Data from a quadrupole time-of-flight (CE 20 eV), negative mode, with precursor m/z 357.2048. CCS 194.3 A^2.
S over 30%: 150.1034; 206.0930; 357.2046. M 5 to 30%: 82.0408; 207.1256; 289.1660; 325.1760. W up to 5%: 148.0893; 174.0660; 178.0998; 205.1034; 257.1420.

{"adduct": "[M-H]-", "formula": "C18H26N6O2", "smiles": "C1CCC(n2nccc2NC(=O)CN2CC(OC)CC2c2ncc[nH]2)C1"}
